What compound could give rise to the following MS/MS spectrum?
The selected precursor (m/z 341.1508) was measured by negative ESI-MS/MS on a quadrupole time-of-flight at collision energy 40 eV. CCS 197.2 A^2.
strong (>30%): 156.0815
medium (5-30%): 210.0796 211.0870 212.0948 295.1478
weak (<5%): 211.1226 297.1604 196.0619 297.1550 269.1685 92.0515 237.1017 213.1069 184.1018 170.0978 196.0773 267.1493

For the [M-H]- case the neutral comes to 341.1508 + 1.0073 = 342.1581 Da.
Note: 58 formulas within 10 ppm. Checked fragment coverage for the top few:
C19H22N2O4 +0.3 ppm, 100%
C17H24F2N2OS +1.0 ppm, 94%
C12H22N8O2S -1.7 ppm, 95%
C16H23FN2O5 -3.0 ppm, 97%
The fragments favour C19H22N2O4 (+0.3 ppm; RDBE 10).
Going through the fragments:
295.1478 C18H19N2O2-, loss of formic acid (or H2O + CO) (CH2O2)
156.0815 C11H10N-, loss of C8H11NO4
Cleavage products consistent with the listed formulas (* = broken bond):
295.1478 *CN(C(=O)c1cc2cc(C)ccc2nc1C)C1CCOCC1
156.0815 *c1cc2cc(C)ccc2nc1C
ID: Cc1ccc2nc(C)c(C(=O)N(CC(=O)O)C3CCOCC3)cc2c1  FORMULA: C19H22N2O4
